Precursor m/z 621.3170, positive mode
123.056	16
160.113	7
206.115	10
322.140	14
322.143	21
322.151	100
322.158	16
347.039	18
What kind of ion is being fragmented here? [2M+Na]+
Which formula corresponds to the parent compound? C17H21N3O2
Which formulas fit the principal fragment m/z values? 160.113 C11H14N+; 123.056 C6H7N2O+
What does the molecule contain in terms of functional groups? amide, alcohol, benzene ring, pyrrolidine, pyrazole
Suggested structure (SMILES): Cc1c(C(=O)N2CCC(CO)(c3ccccc3)C2)n[nH]c1C
Instrument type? Bruker timsTOF Pro 2
Collision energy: 60 eV
Collision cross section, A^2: 253.9
